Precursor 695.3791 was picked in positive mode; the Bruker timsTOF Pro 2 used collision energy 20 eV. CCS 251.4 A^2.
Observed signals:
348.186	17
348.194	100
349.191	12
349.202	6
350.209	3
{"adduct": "[2M+H]+", "neutral_mass": "347.1845", "formula": "C18H25N3O4"}
